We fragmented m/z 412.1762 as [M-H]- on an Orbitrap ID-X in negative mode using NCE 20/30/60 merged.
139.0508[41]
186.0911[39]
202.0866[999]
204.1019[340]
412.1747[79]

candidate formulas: C18H34Cl2FN3S (+0.1 ppm), C21H29F2NO3S (-0.4 ppm), C23H27NO6 (-0.9 ppm), C16H32FN3O4S2 (+4.0 ppm), C12H28F4N5O4P (+4.8 ppm); 49 CHNOPSFCl formulas within 5 ppm
formula: C23H27NO6
smiles: COc1ccccc1C1(C(=O)NCCC(O)c2ccc3c(c2)OCO3)CCOCC1
